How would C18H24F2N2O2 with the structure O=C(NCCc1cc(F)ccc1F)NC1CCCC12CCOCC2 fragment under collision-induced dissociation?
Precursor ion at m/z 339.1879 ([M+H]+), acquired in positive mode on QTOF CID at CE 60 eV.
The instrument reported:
121.0455 | 100%
141.0518 | 99% C8H7F2+
95.0866 | 86% C7H11+
101.0394 | 85%
93.0708 | 28%
77.0396 | 22%
79.0554 | 17%
91.0554 | 15%
129.0457 | 9%
75.0245 | 8%
109.1019 | 6% C8H13+
67.0557 | 5% C5H7+
105.0704 | 4% C8H9+
81.0711 | 4% C6H9+
95.0302 | 3%
121.1019 | 3%
Collision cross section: 173.5
